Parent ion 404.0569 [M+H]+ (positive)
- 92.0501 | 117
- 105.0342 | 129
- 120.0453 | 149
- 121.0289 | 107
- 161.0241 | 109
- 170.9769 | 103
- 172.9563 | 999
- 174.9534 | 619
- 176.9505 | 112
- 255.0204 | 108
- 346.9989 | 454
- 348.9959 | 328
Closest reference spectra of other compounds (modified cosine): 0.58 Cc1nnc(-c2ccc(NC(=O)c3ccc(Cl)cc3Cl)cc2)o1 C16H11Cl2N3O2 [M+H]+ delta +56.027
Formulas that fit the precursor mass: C19H15Cl2N3O3 (+1.4 ppm), C14H14FN3O8S (+2.6 ppm), C12H12Cl2FN9O2 (+5.3 ppm), C15H11ClFN9S (-8.5 ppm); 219 CHNOPSFCl formulas within 10 ppm
Neutral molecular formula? C19H15Cl2N3O3
Which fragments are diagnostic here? 105.0342 = benzoyl
Connectivity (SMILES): O=C(NC1CC1)c1cccc(OCc2nnc(-c3ccc(Cl)cc3Cl)o2)c1
What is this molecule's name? N-cyclopropyl-3-{[5-(2,4-dichlorophenyl)-1,3,4-oxadiazol-2-yl]methoxy}benzamide
Instrument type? Bruker timsTOF Pro 2
Energy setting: 40 eV
Collision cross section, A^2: 193.1
